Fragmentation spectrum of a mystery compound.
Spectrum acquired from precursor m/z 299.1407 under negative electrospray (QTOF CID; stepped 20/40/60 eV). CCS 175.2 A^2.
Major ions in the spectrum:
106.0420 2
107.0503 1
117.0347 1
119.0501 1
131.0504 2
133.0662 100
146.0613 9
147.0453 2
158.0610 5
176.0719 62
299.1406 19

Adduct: [M-H]-
Formula: C17H20N2O3
Smiles: CCc1noc(C)c1CNC(=O)C1COc2ccccc2C1
